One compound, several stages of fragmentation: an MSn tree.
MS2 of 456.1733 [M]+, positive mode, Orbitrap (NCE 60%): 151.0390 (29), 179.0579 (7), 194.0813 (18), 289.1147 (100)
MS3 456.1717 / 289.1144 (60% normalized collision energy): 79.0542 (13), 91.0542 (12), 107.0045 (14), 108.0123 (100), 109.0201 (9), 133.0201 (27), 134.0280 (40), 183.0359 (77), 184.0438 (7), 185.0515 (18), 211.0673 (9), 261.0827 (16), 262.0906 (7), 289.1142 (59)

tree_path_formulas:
C28H27NO3P+, minus C8H9NO3 gives C20H18P+
{"formula": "C28H27NO3P+", "smiles": "COc1cc(C(=O)NCC[P+](c2ccccc2)(c2ccccc2)c2ccccc2)ccc1O"}
